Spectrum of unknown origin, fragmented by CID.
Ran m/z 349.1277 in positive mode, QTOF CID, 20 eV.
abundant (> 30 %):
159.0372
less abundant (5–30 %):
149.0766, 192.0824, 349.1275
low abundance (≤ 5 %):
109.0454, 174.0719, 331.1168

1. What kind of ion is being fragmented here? [M+H]+
2. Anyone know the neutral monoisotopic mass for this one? 348.1198
3. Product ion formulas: 331.1168 C17H14F3N4+, 149.0766 C10H10F+
4. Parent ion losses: H2O (water) to 331.1168
5. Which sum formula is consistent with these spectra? C17H15F3N4O
6. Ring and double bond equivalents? 11
7. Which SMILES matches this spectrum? Cc1ccc(F)cc1C1(c2noc(-c3cc(C(F)F)n(C)n3)n2)CC1
